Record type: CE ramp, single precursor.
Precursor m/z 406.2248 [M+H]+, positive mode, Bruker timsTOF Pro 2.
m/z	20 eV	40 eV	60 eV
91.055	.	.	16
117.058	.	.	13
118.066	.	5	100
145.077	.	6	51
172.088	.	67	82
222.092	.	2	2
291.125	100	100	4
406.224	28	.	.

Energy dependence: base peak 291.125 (C17H15N4O+) at low CE -> 118.066 (C8H8N+) at high CE.
Determine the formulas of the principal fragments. 291.125 C17H15N4O+, 172.088 C10H10N3+, 145.077 C9H9N2+, 118.066 C8H8N+, 117.058 C8H7N+, 91.055 C7H7+. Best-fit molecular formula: C23H27N5O2. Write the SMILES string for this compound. Cc1cc(CNc2ccc(C(=O)N3CC(C)OC(C)C3)cc2)ccc1-n1cncn1.
